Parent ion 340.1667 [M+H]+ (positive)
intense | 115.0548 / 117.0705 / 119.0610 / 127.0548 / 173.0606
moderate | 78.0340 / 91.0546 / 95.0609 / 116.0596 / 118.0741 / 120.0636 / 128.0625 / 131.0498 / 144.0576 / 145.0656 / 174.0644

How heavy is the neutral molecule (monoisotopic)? 339.1583
Composition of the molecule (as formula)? C19H21N3O3
Canonical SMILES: CCc1c(C(=O)N2CC(OC)CC2c2ncc[nH]2)oc2ccccc12
Identified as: 2-[(4R)-1-(3-ethyl-1-benzofuran-2-carbonyl)-4-methoxypyrrolidin-2-yl]-1H-imidazole
Which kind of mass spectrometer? Bruker timsTOF Pro 2
CE: 60 eV
CCS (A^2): 184.0
